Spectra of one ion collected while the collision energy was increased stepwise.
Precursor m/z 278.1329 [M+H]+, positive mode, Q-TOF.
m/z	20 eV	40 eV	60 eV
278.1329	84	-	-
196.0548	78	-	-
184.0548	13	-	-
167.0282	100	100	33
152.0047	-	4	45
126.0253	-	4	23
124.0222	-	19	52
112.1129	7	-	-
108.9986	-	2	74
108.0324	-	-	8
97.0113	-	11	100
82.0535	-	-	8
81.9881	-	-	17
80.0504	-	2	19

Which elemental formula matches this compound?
C14H19N3OS
Proposed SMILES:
CSc1ccc(NC(=O)N2CC3C(C2)C3(C)C)nc1
